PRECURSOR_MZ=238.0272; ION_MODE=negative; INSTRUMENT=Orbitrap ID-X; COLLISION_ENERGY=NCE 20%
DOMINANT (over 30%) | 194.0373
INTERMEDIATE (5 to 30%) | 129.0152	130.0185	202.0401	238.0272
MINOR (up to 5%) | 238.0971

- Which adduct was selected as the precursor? [M-H]-
- Molecular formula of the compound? C11H10ClNO3
- Record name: 2-CHLORO-5-(2-OXOPYRROLIDIN-1-YL)BENZOIC ACID
- In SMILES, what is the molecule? O=C(O)c1cc(N2CCCC2=O)ccc1Cl
